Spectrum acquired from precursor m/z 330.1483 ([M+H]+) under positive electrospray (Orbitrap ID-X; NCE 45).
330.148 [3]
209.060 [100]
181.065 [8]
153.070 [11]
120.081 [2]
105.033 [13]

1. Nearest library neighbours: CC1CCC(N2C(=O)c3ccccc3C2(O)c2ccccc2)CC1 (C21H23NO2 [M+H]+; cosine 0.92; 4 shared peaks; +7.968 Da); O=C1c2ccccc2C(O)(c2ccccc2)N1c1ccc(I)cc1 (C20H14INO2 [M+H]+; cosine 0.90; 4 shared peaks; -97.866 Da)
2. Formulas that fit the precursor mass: C14H29ClFNS2 (-1.1 ppm), C22H19NO2 (-1.7 ppm), C15H16FN7O (+3.0 ppm), C15H19N7S (-3.8 ppm); 23 CHNOPSFCl formulas within 5 ppm
3. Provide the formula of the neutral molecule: C22H19NO2
4. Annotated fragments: 209.060 C14H9O2+; 181.065 C13H9O+; 153.070 C12H9+; 105.033 C7H5O+
5. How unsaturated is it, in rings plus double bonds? 14
6. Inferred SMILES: CCc1ccccc1NC(=O)c1ccc(C(=O)c2ccccc2)cc1
7. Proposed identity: 4-benzoyl-N-(2-ethylphenyl)benzamide
